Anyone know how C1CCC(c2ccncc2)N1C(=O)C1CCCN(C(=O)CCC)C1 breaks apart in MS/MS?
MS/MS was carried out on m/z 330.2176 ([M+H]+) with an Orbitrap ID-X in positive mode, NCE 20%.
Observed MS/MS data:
84.0808 : 3 | 112.0757 : 9 | 148.0996 : 5 | 149.1074 : 14 | 154.1227 : 8 | 182.1178 : 28 |
260.1761 : 23 | 330.2181 : 100
